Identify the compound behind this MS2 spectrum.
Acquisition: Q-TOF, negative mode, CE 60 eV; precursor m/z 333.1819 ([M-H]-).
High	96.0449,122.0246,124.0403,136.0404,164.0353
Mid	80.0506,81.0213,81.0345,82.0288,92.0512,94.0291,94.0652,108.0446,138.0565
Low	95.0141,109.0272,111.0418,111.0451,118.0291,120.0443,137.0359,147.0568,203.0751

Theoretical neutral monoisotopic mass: 334.1893. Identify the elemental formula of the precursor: C18H25N2O4-. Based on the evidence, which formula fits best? C18H26N2O4. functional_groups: amide; phenol; pyridine. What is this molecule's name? N-{3-ethoxyspiro[3.4]octan-1-yl}-2-(4-hydroxy-6-methyl-2-oxo-1,2-dihydropyridin-1-yl)acetamide. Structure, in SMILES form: CCOC1CC(NC(=O)Cn2c(C)cc(O)cc2=O)C12CCCC2.
